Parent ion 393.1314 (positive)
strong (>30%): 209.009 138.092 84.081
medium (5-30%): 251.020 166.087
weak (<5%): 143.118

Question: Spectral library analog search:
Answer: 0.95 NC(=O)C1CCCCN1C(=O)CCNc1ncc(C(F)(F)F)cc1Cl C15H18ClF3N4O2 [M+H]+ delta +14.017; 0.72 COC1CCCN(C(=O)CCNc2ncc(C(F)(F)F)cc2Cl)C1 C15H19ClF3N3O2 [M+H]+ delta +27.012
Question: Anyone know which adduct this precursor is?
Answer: [M+H]+
Question: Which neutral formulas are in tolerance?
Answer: C19H24F4S2 (-3.7 ppm), C16H20ClF3N4O2 (+3.7 ppm), C24H18F2O3 (+4.4 ppm), C12H21FN8O2S2 (+7.2 ppm); 159 CHNOPSFCl formulas within 10 ppm
Question: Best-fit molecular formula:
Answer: C16H20ClF3N4O2
Question: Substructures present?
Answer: amide; pyridine; piperidine; trifluoromethyl; aryl chloride
Question: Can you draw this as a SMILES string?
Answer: CNC(=O)C1CCCCN1C(=O)CCNc1ncc(C(F)(F)F)cc1Cl
Question: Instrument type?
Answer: Bruker timsTOF Pro 2
Question: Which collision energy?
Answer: 40 eV
